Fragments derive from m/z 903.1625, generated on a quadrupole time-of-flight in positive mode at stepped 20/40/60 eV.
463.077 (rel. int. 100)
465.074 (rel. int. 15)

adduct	[2M+Na]+
neutral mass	440.0864
formula	C22H20N2O4S2
